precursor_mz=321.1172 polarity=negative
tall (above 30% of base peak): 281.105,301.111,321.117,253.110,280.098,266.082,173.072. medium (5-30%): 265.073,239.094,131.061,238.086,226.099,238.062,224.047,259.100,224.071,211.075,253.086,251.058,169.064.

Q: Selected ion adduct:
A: [M-H]-
Q: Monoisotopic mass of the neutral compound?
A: 322.1241
Q: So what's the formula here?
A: C15H16F2N4O2
Q: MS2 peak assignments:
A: 301.111 C15H14FN4O2-; 281.105 C15H13N4O2-; 253.110 C14H13N4O-
Q: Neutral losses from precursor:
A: FH (hydrogen fluoride) to 301.111
Q: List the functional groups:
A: amide, benzene ring, pyrazole
Q: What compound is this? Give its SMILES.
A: c1(NC(C)=O)cc(C(=O)Nc2cnn(C)c2C(F)F)ccc1C
Q: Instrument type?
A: Bruker timsTOF Pro 2
Q: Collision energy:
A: 20/40/60 eV combined
Q: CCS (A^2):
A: 179.2
